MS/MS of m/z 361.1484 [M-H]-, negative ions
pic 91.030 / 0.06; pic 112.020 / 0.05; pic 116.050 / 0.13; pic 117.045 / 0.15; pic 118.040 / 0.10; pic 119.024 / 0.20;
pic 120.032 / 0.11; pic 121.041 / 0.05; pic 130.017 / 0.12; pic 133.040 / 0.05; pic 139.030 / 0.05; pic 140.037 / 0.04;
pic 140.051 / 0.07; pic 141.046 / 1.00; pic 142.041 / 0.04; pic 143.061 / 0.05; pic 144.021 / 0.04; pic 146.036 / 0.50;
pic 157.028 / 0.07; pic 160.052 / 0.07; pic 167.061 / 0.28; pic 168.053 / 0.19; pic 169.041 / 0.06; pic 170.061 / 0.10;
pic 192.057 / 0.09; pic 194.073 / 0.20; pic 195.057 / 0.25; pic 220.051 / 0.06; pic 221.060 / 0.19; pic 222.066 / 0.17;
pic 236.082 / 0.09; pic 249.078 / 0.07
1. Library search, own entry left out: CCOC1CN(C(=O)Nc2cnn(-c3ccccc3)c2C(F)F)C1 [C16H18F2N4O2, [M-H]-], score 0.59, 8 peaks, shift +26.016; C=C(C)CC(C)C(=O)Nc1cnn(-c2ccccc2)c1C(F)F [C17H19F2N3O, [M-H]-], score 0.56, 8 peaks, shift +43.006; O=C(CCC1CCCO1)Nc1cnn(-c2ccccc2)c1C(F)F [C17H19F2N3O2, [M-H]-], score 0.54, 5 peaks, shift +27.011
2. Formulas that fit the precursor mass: C12H28ClFN4O3S (+0.6 ppm), C18H20F2N4O2 (+0.7 ppm), C12H22N6O7 (+1.9 ppm), C20H27ClN2S (-7.4 ppm), C10H21F3N6O5 (+8.6 ppm); 77 CHNOPSFCl formulas within 10 ppm
3. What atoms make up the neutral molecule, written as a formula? C18H20F2N4O2
4. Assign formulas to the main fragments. 249.078 C14H9N4O-; 236.082 C14H10N3O-; 222.066 C13H8N3O-; 194.073 C12H8N3-; 192.057 C12H6N3-; 169.041 C10H5N2O-; 141.046 C9H5N2-; 120.032 C6H4N2O-
5. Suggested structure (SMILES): O=C(Nc1cnn(-c2ccccc2)c1C(F)F)C1CN(C2CCOC2)C1
6. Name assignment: N-[5-(difluoromethyl)-1-phenyl-1H-pyrazol-4-yl]-1-(oxolan-3-yl)azetidine-3-carboxamide
7. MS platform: Bruker timsTOF Pro 2
8. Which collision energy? 60 eV
9. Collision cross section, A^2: 191.5
